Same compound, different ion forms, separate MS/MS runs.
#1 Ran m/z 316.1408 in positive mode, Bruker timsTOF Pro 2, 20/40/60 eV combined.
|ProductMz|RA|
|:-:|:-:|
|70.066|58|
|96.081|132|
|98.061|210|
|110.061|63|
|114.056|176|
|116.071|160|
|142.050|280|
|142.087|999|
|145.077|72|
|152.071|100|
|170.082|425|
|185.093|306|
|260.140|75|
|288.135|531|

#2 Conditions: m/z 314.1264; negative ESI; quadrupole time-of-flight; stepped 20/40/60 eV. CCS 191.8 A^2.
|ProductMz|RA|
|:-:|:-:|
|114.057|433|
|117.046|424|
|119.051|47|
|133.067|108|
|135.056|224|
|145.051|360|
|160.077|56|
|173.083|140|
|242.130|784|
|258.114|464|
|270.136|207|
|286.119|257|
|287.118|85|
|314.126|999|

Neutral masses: 315.1335 from 316.1408 as [M+H]+; 315.1337 from 314.1264 as [M-H]-.
State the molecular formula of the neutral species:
C15H17N5O3
Key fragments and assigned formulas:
from the [M+H]+ precursor, 170.082 C8H12NO3+, 142.087 C7H12NO2+, 142.050 C6H8NO3+, 114.056 C5H8NO2+, 98.061 C5H8NO+
Structure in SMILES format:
CC(C(=O)N1CCC(C(=O)O)C1)n1nnc(-c2ccccc2)n1
